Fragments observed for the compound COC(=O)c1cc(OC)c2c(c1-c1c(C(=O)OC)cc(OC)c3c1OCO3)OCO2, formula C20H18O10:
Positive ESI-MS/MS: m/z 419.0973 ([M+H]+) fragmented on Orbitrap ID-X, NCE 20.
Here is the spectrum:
small peaks, up to 5%: 405.0814 [C19H17O10+] / 357.0592 [C18H13O8+] / 343.1159 [C19H19O6+]
mid-size peaks, 5 to 30%: 313.0700 [C17H13O6+] / 285.0751 [C16H13O5+]
big peaks, over 30%: 343.0803 [C18H15O7+] / 387.0704 [C19H15O9+] / 355.0441 [C18H11O8+] / 328.0571 [C17H12O7+]
